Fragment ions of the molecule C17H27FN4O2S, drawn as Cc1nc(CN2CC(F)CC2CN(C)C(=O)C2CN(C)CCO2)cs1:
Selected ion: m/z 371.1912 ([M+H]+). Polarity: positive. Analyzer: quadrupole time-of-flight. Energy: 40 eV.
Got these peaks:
major [above 30% of base peak]: 112.0218 [C5H6NS+], 213.0858 [C10H14FN2S+]. moderate [5-30%]: 70.9949, 100.0758 [C5H10NO+], 114.0176, 191.0639 [C10H11N2S+], 193.0795 [C10H13N2S+]. minor [below 5%]: 80.0497 [C5H6N+], 94.0650 [C6H8N+], 96.0806 [C6H10N+], 100.0216 [C4H6NS+], 114.0370 [C5H8NS+], 126.0553 [C6H8NO2+], 159.1130 [C7H15N2O2+], 215.0817, 371.1906 [C17H28FN4O2S+].
